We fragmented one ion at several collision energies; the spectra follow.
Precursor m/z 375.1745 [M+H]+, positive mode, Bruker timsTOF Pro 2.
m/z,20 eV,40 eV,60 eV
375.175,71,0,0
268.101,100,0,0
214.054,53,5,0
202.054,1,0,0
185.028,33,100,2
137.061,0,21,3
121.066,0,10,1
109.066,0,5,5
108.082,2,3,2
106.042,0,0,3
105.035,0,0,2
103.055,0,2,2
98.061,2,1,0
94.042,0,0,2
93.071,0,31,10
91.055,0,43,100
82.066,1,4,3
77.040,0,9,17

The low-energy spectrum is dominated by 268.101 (C13H18NO3S+), the high-energy spectrum by 91.055 (C7H7+).
MS2 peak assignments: 268.101 C13H18NO3S+, 214.054 C9H12NO3S+, 185.028 C8H9O3S+, 93.071 C7H9+, 91.055 C7H7+, 77.040 C6H5+
Top-ranked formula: C20H26N2O3S
Structure, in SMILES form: COc1ccc(C)cc1S(=O)(=O)N1CCC(Nc2cccc(C)c2)CC1
